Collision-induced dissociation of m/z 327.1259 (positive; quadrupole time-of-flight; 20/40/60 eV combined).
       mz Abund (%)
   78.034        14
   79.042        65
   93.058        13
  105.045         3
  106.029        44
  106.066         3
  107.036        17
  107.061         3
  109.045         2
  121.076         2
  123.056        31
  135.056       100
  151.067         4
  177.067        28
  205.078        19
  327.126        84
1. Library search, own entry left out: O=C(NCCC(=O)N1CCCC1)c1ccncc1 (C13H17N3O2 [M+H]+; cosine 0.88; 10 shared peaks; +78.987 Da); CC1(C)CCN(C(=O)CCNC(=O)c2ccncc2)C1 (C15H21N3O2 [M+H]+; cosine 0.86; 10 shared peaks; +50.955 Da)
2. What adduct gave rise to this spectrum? [M+H]+
3. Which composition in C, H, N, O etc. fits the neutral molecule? C17H15FN4O2
4. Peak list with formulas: 205.078 C11H10FN2O+; 151.067 C8H8FN2+; 123.056 C6H7N2O+; 106.029 C6H4NO+; 78.034 C5H4N+
5. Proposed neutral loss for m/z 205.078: C6H6N2O
6. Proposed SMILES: Cc1ccc(-c2noc(CCNC(=O)c3ccncc3)n2)cc1F
